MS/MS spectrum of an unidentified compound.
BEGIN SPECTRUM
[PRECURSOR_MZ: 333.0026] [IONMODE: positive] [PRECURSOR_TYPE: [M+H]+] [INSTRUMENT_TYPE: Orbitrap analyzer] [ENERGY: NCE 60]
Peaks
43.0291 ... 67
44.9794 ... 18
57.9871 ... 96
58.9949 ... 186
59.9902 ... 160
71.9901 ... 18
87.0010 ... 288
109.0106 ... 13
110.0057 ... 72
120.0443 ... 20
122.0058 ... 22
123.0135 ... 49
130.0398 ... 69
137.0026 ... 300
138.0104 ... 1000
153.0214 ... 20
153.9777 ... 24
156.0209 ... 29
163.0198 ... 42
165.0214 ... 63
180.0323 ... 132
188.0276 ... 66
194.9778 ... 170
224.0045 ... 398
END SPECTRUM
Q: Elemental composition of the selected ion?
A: C14H10ClN4S2+
Q: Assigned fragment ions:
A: 224.0045 C9H7ClN3S+, 194.9778 C8H4ClN2S+, 180.0323 C8H7ClN3+, 110.0057 C5H4NS+, 57.9871 C2H2S+
Q: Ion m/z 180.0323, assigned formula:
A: C8H7ClN3+
Q: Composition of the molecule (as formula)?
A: C14H9ClN4S2
Q: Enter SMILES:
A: Clc1ccccc1-c1nnc2n1N=C(c1cccs1)CS2
